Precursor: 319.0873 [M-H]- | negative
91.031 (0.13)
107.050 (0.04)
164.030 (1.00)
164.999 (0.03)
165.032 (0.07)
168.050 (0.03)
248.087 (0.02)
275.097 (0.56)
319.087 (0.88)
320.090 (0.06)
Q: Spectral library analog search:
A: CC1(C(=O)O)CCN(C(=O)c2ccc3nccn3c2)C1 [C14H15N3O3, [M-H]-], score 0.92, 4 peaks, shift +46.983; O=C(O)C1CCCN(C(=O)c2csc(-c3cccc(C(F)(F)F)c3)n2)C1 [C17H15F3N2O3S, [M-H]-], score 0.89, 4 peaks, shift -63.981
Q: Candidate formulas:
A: C14H16N4O3S (+0.8 ppm), C12H18FN2O5P (+2.6 ppm), C11H17FN4O4S (-2.7 ppm), C12H21N2O4PS (-4.3 ppm); 73 CHNOPSFCl formulas within 10 ppm
Q: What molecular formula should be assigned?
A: C14H16N4O3S
Q: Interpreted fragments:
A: 275.097 C13H15N4OS-, 164.030 C7H6N3S-
Q: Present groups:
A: carboxylic acid; amide; piperidine; pyrazole; thiazole
Q: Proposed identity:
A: 1-[2-(1-methyl-1H-pyrazol-4-yl)-1,3-thiazole-4-carbonyl]piperidine-3-carboxylic acid
Q: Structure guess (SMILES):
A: C1CCC(C(=O)O)CN1C(=O)c1csc(-c2cnn(C)c2)n1
Q: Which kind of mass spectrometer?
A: Bruker timsTOF Pro 2
Q: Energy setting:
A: stepped 20/40/60 eV
Q: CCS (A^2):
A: 183.1
